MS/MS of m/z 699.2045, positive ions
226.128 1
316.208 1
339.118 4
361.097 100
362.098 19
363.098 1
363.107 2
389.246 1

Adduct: [2M+Na]+
Formula: C16H16F2N2O4
Instrument: Bruker timsTOF Pro 2
Collision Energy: 40 eV
Ccs: 250.8
